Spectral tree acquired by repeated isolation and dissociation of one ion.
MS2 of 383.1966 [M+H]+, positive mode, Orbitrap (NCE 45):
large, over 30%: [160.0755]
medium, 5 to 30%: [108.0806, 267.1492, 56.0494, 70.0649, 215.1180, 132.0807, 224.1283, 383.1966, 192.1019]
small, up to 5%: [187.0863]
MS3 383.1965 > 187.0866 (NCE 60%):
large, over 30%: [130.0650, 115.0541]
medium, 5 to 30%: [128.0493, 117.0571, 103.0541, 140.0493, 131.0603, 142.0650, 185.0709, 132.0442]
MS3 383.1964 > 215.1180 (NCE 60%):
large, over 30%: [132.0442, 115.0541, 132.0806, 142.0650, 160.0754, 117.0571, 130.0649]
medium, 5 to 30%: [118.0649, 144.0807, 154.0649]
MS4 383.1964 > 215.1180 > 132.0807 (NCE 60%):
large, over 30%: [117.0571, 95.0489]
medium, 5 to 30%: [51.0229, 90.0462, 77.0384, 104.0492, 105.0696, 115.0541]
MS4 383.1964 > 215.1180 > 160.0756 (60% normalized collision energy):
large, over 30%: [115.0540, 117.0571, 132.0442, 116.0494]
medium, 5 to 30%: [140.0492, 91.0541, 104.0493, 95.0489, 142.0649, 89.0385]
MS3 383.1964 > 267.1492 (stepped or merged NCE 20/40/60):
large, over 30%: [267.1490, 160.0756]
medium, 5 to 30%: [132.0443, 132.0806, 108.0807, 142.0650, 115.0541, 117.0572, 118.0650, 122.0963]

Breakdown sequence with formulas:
C22H27N2O4+ -(C11H16O3)-> C11H11N2O+
C22H27N2O4+ -(C9H12O3)-> C13H15N2O+ -(C4H5NO)-> C9H10N+
C22H27N2O4+ -(C9H12O3)-> C13H15N2O+ -(C3H5N)-> C10H10NO+
C22H27N2O4+ -(C5H8O3)-> C17H19N2O+
Write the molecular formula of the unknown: C22H26N2O4. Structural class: Organoheterocyclic compounds > Indolizidines. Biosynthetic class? Alkaloids > Tryptophan alkaloids > Simple oxindole alkaloids. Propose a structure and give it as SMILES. C=CC1CN2CCC3(C(=O)Nc4ccccc43)C2CC1C(=COC)C(=O)OC. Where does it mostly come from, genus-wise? Uncaria.
